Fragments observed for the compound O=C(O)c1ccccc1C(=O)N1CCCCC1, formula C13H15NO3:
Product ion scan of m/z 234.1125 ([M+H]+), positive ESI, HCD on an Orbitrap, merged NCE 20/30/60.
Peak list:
65.0383 23 C5H5+
86.0963 32 C5H12N+
121.0283 27 C7H5O2+
133.0284 21 C8H5O2+
149.0233 100 C8H5O3+
160.0393 36 C9H6NO2+
216.1020 90 C13H14NO2+
234.1126 13 C13H16NO3+
